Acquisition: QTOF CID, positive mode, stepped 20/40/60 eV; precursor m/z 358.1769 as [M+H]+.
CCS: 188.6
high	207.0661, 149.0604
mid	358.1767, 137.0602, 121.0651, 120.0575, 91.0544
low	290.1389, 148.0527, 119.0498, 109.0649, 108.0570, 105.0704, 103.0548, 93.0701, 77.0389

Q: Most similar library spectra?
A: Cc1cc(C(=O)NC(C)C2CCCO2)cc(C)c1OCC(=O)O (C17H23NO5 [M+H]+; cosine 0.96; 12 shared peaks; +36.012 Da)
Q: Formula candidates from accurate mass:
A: C19H23N3O4 (+2.1 ppm), C13H24N7O3P (+5.0 ppm), C15H29ClFNO5 (-6.2 ppm), C19H26ClF2NO (+7.1 ppm), C16H24F5NO2 (-8.7 ppm); 53 CHNOPSFCl formulas within 10 ppm
Q: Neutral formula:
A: C19H23N3O4
Q: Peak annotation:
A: 207.0661 C11H11O4+, 149.0604 C9H9O2+, 120.0575 C6H6N3+
Q: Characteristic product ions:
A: 77.0389 = phenyl
Q: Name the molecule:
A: 2-{2,6-dimethyl-4-[3-(1H-pyrazol-1-yl)piperidine-1-carbonyl]phenoxy}acetic acid
Q: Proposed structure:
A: Cc1cc(C(=O)N2CCCC(n3cccn3)C2)cc(C)c1OCC(=O)O
